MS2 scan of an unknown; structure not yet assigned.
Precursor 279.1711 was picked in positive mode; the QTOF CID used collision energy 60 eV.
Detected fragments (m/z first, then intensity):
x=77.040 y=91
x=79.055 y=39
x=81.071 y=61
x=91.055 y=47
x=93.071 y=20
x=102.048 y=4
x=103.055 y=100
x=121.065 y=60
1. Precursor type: [M+H]+
2. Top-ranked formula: C15H22N2O3
3. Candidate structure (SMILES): O=C(NCCc1ccccc1O)NC1CCCOCC1
